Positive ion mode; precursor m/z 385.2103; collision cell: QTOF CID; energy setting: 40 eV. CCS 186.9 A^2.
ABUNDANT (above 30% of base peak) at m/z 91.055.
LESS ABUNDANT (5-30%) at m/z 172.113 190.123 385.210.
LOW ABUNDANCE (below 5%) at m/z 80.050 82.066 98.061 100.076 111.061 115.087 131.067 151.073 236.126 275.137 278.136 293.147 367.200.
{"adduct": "[M+H]+", "neutral_mass": "384.2025", "precursor_ion": "C20H28F3N2O2+", "fragments": "190.123 C12H16NO+, 172.113 C12H14N+, 91.055 C7H7+", "diagnostic_ions": "91.055 = benzyl/tropylium", "formula": "C20H27F3N2O2", "rdbe": "7", "groups": "amide; alcohol; tertiary amine; benzene ring; pyrrolidine; trifluoromethyl", "smiles": "C1(CNC(=O)C2CCCCC2C(F)(F)F)CC(O)CN1Cc1ccccc1"}
